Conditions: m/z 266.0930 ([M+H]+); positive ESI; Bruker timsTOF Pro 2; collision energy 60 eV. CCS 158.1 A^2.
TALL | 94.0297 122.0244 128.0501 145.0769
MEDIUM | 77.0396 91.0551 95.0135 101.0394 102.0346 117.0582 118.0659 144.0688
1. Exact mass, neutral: 265.0851
2. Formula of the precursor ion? C15H12N3O2+
3. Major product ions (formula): 145.0769 C9H9N2+, 122.0244 C6H4NO2+, 94.0297 C5H4NO+
4. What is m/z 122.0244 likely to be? C6H4NO2+
5. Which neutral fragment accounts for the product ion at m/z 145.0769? C6H3NO2
6. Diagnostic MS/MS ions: 77.0396 = phenyl
7. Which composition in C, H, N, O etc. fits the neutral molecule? C15H11N3O2
8. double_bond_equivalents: 12
9. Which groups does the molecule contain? amide, benzene ring, pyridine
10. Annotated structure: O=C(Nc1cccc2cccnc12)c1ccc(=O)[nH]c1
